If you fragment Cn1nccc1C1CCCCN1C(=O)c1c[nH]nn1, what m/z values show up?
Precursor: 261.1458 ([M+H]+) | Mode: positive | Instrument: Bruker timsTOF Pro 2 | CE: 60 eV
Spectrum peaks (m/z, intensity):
ProductMz	130.0653	121.0769	107.0720	105.0456	96.0202	95.0615	94.0657	93.0577	84.0819	83.0618	80.0508	79.0556	77.0398	69.0579	68.0495	68.0250
abundance	69	103	78	125	1000	195	195	109	551	207	216	75	137	72	74	69
label	C9H8N+	C7H9N2+	C7H9N+	C6H5N2+	C3H2N3O+	C5H7N2+	C6H8N+	C6H7N+	C5H10N+	C4H7N2+	C5H6N+	-	-	C4H7N+	C4H6N+	C2H2N3+
Collision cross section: 161.1
